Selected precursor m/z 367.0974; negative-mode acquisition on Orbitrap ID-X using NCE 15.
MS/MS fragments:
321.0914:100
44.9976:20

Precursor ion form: [M+HCOO]-. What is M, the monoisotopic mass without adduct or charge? 322.0987. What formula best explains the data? C15H18N2O4S. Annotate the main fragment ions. 321.0914 C15H17N2O4S-. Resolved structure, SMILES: O=C(CN1C(=O)CCC1=O)NC1(c2cccs2)CCOCC1.
